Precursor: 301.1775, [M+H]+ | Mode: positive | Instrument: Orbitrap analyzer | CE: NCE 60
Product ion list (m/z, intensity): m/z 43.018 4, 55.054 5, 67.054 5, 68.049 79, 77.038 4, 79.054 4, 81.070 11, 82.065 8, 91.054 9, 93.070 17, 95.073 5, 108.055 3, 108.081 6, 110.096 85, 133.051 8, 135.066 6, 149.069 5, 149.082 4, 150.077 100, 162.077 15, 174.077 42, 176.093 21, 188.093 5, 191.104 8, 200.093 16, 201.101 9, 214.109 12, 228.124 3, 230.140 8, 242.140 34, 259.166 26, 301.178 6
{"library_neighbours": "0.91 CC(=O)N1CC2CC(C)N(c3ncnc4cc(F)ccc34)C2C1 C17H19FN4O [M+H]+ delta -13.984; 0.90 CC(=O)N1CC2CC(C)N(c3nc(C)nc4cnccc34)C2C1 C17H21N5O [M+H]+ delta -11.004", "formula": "C15H20N6O", "groups": "amide; pyrrolidine; imidazole; pyrimidine", "smiles": "CC(=O)N1CC2CC(C)N(c3ncnc4ncn(C)c34)C2C1"}
